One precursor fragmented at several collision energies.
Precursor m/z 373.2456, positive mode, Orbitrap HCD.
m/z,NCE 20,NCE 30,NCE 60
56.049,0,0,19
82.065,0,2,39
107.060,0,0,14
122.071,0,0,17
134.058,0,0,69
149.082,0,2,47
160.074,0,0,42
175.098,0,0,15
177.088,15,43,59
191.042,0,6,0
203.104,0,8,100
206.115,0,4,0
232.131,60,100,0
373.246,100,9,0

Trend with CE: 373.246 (C18H29N8O+) dominant early, 203.104 (C9H11N6+) dominant late.
{"adduct": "[M+H]+", "fragments": "232.131 C10H14N7+, 203.104 C9H11N6+, 177.088 C7H9N6+, 122.071 C6H8N3+, 107.060 C6H7N2+, 82.065 C5H8N+, 56.049 C3H6N+", "formula": "C18H28N8O", "smiles": "CC1CCC(NC(=O)CN2CCN(c3ncnc4c3nnn4C)CC2)CC1"}
